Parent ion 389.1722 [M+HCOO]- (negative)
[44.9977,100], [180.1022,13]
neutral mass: 344.1736
candidate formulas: C19H24N2O4 (+1.1 ppm), C12H30ClN4O3P (-1.2 ppm), C22H23F3 (-3.5 ppm), C16H31ClF2OS (-3.6 ppm), C17H29FN2S2 (-4.7 ppm); 26 CHNOPSFCl formulas within 5 ppm
formula: C19H24N2O4
precursor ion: C20H25N2O6-
smiles: CC(NC(=O)C1CC(=O)N(c2ccc3c(c2)OCCO3)C1)C1CCC1
instrument: Orbitrap ID-X
collision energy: 20% (normalized)
